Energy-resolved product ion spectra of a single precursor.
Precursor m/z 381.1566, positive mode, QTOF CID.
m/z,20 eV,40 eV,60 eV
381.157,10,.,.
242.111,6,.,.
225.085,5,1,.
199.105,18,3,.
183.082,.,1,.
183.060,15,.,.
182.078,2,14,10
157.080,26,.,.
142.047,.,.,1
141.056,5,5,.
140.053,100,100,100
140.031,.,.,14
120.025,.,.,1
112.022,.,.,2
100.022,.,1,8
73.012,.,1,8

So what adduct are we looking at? [M+H]+. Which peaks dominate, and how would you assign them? 199.105 C10H13F2N2+; 182.078 C10H10F2N+; 140.053 C7H10NS+; 140.031 C7H4F2N+. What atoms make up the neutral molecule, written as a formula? C18H22F2N4OS. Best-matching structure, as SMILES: Cc1cnc(C(C)(C)NC(=O)NC2CCN(c3c(F)cccc3F)C2)s1.
